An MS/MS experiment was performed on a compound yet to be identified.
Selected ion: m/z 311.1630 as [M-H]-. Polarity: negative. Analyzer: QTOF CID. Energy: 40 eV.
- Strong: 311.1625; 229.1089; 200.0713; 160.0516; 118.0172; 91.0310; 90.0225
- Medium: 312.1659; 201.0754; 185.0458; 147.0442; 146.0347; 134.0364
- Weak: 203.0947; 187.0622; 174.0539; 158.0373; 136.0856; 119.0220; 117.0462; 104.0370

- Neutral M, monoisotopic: 312.1699
- Identify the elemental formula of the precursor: C16H19N6O-
- Major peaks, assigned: 229.1089 C12H13N4O-; 200.0713 C10H8N4O-; 160.0516 C8H6N3O-; 91.0310 C5H3N2-; 90.0225 C5H2N2-
- State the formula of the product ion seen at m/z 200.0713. C10H8N4O-
- Identify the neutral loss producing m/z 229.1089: C4H6N2
- State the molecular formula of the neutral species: C16H20N6O
- how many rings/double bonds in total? 10
- functional_groups: amide; tertiary amine; nitrile; piperazine; imidazole
- SMILES: CCN1CCN(C(=O)c2cc(C#N)c[nH]2)CC1c1nccn1C
